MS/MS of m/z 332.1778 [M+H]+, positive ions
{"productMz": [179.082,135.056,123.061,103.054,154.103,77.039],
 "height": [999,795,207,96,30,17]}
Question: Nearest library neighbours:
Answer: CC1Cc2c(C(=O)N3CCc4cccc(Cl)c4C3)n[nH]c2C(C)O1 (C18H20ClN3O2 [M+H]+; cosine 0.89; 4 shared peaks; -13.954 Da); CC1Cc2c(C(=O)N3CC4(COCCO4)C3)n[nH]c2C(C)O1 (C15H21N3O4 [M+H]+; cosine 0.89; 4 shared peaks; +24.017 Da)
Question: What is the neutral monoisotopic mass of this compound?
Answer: 331.1696
Question: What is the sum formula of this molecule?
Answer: C18H22FN3O2
Question: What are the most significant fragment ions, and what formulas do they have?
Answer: 179.082 C9H11N2O2+; 154.103 C9H13FN+; 123.061 C8H8F+; 103.054 C8H7+
Question: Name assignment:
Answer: rac-(5R,7S)-N-[2-(4-fluorophenyl)ethyl]-N,5,7-trimethyl-1H,4H,5H,7H-pyrano[3,4-c]pyrazole-3-carboxamide
Question: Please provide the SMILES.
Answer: CC1Cc2c(C(=O)N(C)CCc3ccc(F)cc3)n[nH]c2C(C)O1
Question: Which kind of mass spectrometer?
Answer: Bruker timsTOF Pro 2
Question: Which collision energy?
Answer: 40 eV
Question: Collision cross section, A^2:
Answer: 173.9
